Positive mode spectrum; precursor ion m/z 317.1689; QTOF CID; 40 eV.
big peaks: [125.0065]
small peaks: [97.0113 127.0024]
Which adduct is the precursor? [M+H]+
Write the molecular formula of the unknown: C18H24N2OS
Give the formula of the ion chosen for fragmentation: C18H25N2OS+
Top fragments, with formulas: 125.0065 C6H5OS+
Compound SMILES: CCN(CC)C(CNC(=O)c1sccc1C)c1ccccc1
